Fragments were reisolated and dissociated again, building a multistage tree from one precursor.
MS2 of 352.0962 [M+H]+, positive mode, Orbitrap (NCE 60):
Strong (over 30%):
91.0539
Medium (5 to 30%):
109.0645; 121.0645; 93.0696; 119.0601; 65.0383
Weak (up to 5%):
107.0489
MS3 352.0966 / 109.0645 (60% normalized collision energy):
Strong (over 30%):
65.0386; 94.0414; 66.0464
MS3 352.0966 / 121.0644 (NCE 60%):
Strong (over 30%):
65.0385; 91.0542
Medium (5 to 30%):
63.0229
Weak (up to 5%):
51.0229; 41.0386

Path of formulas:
C15H18N3O5S+, minus C8H9N3O4S gives C7H9O+
C15H18N3O5S+, minus C7H9N3O4S gives C8H9O+
Which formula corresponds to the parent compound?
C15H17N3O5S
Candidate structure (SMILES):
COc1ccccc1CN(C1CC1)S(=O)(=O)c1[nH]ncc1C(=O)O
